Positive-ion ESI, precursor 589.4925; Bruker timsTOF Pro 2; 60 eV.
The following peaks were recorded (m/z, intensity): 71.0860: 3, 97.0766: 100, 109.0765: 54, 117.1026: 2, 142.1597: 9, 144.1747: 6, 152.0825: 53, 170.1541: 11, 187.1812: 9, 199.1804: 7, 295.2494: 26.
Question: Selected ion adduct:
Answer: [2M+H]+
Question: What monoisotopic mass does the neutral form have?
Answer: 294.2420
Question: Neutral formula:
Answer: C16H30N4O
Question: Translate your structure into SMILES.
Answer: Cc1n[nH]c(C)c1CNC(=O)N(CC(C)C)CC(C)(C)C
